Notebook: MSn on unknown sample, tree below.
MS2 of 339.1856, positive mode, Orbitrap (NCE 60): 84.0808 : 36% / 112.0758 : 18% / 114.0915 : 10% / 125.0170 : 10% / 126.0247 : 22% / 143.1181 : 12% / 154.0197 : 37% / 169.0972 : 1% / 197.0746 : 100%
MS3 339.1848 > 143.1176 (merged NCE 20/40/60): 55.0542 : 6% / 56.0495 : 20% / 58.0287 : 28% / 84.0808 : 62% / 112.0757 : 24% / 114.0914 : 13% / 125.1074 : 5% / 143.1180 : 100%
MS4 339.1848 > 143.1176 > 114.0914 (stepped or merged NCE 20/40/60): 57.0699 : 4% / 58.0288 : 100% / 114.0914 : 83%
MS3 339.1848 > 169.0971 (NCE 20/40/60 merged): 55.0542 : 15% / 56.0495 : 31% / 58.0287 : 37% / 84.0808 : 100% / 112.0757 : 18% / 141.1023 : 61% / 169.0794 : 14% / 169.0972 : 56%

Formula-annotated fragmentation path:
C16H27N4O2S+ -(C9H12N2OS)-> C7H15N2O+ -(CH3N)-> C6H12NO+
C16H27N4O2S+ -(C8H14N2S)-> C8H13N2O2+
adduct	[M+H]+
formula	C16H26N4O2S
smiles	CNC(=O)C1CCCN(C(=O)Nc2sc(C)nc2CC(C)C)C1
